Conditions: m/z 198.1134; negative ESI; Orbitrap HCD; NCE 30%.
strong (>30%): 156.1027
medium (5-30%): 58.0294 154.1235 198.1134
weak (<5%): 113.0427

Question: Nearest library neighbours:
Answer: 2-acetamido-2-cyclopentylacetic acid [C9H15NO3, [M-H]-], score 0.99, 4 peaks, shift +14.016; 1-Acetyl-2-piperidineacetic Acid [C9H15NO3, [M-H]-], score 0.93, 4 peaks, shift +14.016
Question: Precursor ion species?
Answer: [M-H]-
Question: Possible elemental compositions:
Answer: C10H17NO3 (-0.8 ppm)
Question: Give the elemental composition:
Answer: C10H17NO3
Question: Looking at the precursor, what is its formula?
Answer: C10H16NO3-
Question: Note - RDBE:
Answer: 3
Question: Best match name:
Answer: 1-acetamidocycloheptane-1-carboxylic acid
Question: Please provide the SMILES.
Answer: CC(=O)NC1(C(=O)O)CCCCCC1
